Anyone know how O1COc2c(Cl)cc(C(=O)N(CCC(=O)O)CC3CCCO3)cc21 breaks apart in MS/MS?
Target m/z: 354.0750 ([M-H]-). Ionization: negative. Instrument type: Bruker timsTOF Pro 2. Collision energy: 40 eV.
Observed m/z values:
Strong, >30%: 89.003 [C6HO-] 124.978 [C6H2ClO-] 154.991
Medium, 5-30%: 282.057
Weak, <5%: 43.057 108.976
